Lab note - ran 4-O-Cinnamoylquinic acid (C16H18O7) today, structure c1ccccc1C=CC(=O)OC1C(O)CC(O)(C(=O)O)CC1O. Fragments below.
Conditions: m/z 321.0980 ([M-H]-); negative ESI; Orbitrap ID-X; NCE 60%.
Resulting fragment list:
ProductMz;I(rel)
41.0027;3
43.0184;4
57.0340;3
59.0132;7
67.0183;19
69.0339;4
71.0132;8
81.0339;3
83.0495;4
93.0339;100
109.0288;3
111.0444;15
137.0235;9
147.0443;14
155.0341;3
173.0445;53
